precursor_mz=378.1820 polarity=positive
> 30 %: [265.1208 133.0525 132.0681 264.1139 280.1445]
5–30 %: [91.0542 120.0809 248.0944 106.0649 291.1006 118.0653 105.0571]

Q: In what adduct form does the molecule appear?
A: [M+H]+
Q: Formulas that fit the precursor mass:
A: C22H23N3O3 (+2.1 ppm), C16H25F2N3O5 (-4.0 ppm), C10H20F5N9O (+9.6 ppm); 73 CHNOPSFCl formulas within 10 ppm
Q: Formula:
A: C22H23N3O3
Q: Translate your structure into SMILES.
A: COc1ccccc1-c1cc(NC(=O)C2CCCO2)n(-c2ccc(C)cc2)n1
Q: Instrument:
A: Bruker timsTOF Pro 2
Q: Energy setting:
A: 60 eV
Q: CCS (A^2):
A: 194.2
